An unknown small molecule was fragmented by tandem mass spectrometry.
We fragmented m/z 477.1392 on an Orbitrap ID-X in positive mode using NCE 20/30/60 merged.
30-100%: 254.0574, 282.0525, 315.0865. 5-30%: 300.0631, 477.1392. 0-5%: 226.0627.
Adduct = [M+H]+
Formula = C23H24O11
Groups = phenol; alcohol; methoxy; glycoside; benzene ring
Name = Cirsimarin
Smiles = COc1cc2oc(-c3ccc(OC4OC(CO)C(O)C(O)C4O)cc3)cc(=O)c2c(O)c1OC
Main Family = Asteraceae
